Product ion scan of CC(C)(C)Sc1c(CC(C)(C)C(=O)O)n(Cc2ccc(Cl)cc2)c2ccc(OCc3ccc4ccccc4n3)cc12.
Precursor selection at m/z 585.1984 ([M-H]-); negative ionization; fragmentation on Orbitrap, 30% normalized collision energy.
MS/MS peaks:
data:
- [89.0426, 18, "C4H9S-"]
- [342.0708, 100, "C19H17ClNOS-"]
- [368.0502, 28]
- [373.1364, 20]
- [443.1315, 10, "C30H20ClN2-"]
- [495.0923, 13, "C29H20ClN2O2S-"]
- [510.1160, 23]
- [585.1973, 18, "C34H34ClN2O3S-"]
